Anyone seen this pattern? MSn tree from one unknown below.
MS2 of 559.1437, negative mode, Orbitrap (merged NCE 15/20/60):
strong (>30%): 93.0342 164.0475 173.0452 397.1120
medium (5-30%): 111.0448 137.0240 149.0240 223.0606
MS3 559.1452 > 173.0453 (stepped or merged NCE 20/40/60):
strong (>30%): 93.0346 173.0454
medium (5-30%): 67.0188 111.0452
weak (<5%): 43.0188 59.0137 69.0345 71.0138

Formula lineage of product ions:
C27H27O13- -(C20H18O8)-> C7H9O5-
1. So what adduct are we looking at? [M-H]-
2. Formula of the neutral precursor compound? C27H28O13
3. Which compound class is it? Organic oxygen compounds > Organooxygen compounds > Alcohols and polyols
4. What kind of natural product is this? Shikimates and Phenylpropanoids / Phenylpropanoids (C6-C3)
5. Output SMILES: COc1cc(C=CC(=O)OC2C(O)CC(O)(C(=O)O)CC2OC(=O)C=Cc2ccc(O)c(O)c2)cc(OC)c1O
6. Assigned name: 5-O-caffeoyl-4-O-sinapoylquinic acid
